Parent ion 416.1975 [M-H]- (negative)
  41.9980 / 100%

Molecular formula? C25H27N3O3
functional_groups: amide; methoxy; benzene ring; pyridine; indole
In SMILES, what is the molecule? COc1ccc2[nH]cc(CCNC(=O)c3cn(CC(C)C)c(=O)c4ccccc34)c2c1
Instrument: Orbitrap ID-X
Which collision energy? NCE 30%
